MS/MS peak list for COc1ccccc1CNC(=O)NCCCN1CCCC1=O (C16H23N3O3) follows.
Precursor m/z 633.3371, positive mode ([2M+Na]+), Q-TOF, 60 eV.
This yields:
peak | Product m/z | I
--- | --- | ---
1 | 165.102 | 10
2 | 191.081 | 19
3 | 328.163 | 100
